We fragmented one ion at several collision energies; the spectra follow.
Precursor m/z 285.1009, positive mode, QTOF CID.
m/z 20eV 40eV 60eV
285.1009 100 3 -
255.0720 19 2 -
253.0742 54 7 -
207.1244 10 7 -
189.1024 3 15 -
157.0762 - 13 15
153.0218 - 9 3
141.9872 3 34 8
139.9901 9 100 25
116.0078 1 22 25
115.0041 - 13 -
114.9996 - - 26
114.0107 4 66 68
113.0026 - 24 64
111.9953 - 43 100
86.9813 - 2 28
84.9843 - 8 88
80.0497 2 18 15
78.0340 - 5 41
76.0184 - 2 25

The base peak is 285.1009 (C13H18ClN2O3+) when the collision energy is low and 111.9953 (C5H3ClN+) when it is high.
Question: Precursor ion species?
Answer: [M+H]+
Question: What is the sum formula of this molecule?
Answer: C13H17ClN2O3
Question: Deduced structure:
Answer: COCC1CC(OC)CN1C(=O)c1ccncc1Cl
